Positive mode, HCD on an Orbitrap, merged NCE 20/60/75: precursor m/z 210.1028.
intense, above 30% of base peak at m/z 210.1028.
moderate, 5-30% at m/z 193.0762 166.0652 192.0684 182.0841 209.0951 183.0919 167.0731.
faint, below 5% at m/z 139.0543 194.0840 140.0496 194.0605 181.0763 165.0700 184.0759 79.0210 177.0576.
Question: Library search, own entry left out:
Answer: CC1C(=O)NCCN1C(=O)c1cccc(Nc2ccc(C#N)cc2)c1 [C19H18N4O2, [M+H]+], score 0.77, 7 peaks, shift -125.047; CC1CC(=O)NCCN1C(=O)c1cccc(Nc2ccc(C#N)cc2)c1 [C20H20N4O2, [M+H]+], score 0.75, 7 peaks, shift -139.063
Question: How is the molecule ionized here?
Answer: [M+H]+
Question: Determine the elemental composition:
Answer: C13H11N3
Question: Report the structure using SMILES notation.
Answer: c1cc(N)cc2nc3cc(N)ccc3cc12
Question: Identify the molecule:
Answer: Proflavine
